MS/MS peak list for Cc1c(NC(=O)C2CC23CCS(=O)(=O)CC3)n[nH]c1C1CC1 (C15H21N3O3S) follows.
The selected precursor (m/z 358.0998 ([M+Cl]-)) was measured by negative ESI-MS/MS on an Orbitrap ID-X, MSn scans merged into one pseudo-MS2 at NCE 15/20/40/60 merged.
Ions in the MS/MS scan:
s, over 30% | 63.962 [O2S-] 136.088 [C7H10N3-] 322.123 [C15H20N3O3S-]
m, 5 to 30% | 64.970 [HO2S-] 162.067 [C8H8N3O-] 256.145 [C15H18N3O-] 258.161 [C15H20N3O-]
w, up to 5% | 358.100
